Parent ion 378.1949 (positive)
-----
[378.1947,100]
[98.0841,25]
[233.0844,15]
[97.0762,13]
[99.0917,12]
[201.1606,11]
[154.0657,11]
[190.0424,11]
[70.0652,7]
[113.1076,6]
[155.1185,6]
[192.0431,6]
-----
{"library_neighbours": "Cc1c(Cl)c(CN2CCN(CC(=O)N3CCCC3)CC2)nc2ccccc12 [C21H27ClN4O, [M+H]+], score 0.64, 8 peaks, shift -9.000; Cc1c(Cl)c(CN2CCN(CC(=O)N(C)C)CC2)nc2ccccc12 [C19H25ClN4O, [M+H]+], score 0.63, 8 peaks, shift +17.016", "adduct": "[M+H]+", "formula": "C20H28ClN3O2", "fragments": "233.0844 C13H14ClN2+; 201.1606 C10H21N2O2+; 99.0917 C5H11N2+; 98.0841 C5H10N2+; 97.0762 C5H9N2+", "smiles": "CCOCC(O)CN1CCN(Cc2nc3ccccc3c(C)c2Cl)CC1", "name": "1-{4-[(3-chloro-4-methylquinolin-2-yl)methyl]piperazin-1-yl}-3-ethoxypropan-2-ol", "instrument": "Bruker timsTOF Pro 2", "collision_energy": "20/40/60 eV combined", "ccs": "197.2"}
